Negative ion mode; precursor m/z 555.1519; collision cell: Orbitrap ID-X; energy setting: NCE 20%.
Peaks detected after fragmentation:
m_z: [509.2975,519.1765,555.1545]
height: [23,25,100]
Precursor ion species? [M+Cl]-. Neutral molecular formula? C26H27F3N2O6. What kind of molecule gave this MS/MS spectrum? N-alkylindoles. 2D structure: CC(C)(CO)c1cc2cc(NC(=O)C3(c4ccc5c(c4)OC(F)(F)O5)CC3)c(F)cc2n1CC(O)CO. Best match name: Tezacaftor.
